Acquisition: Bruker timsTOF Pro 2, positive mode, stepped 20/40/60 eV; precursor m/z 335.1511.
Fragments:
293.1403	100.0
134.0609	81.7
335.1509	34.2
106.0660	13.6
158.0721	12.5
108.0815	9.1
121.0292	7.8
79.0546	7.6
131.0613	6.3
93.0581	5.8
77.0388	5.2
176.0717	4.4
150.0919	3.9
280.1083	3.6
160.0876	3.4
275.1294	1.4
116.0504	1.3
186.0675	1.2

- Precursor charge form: [M+H]+
- Neutral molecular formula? C19H18N4O2
- Predicted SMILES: CC(=O)N(C)c1ccc(C(=O)Nc2ccc(-c3cc[nH]n3)cc2)cc1
